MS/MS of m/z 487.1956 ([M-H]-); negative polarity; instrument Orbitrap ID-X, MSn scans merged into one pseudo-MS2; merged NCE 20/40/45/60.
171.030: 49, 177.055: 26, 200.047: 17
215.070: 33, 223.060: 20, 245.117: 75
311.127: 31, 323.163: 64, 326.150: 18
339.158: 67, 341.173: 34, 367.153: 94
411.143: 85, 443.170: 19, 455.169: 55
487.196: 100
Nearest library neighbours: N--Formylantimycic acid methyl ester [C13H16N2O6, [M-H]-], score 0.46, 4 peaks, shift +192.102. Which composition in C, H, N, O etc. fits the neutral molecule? C26H32O9. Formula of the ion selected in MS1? C26H31O9-. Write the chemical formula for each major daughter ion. 411.143 C23H23O7-, 367.153 C22H23O5-, 245.117 C15H17O3-. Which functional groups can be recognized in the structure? ester, lactone, ketone, alcohol, methoxy. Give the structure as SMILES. C=C1CC2C3(C)C(=C(O)C(=O)C2(C)C2(C(=O)OC)C(=O)C(C)OC(=O)C12C)C(C)(C)C(=O)CC3O.
